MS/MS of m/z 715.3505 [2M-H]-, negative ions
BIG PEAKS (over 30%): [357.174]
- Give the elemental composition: C22H22N4O
- Parent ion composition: C44H43N8O2-
- Instrument: Bruker timsTOF Pro 2
- Energy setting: 20 eV
- CCS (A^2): 264.0
